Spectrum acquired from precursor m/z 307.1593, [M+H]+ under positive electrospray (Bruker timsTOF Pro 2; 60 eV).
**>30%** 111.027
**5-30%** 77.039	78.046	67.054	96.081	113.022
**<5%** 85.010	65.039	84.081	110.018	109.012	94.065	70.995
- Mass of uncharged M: 306.1514
- Major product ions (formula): 111.027 C6H7S+; 96.081 C6H10N+; 78.046 C6H6+; 77.039 C6H5+; 67.054 C5H7+
- Molecular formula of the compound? C15H22N4OS
- Degree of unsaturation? 7
- Suggested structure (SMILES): Cc1nc(CN2CCCC(NCc3ccc(C)s3)C2)no1
- Name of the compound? 1-[(5-methyl-1,2,4-oxadiazol-3-yl)methyl]-N-[(5-methylthiophen-2-yl)methyl]piperidin-3-amine
